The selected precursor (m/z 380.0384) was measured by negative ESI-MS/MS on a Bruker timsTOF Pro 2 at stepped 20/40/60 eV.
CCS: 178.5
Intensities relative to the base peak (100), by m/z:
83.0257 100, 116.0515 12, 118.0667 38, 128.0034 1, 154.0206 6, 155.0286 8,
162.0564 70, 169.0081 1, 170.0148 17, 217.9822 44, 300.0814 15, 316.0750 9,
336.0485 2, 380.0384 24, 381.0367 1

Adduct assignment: [M-H]-
Give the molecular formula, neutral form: C15H15N3O5S2
Structure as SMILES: S(=O)(=O)(c1sc(NC(C)=O)nc1C)N1CCc2cccc(C(=O)O)c21
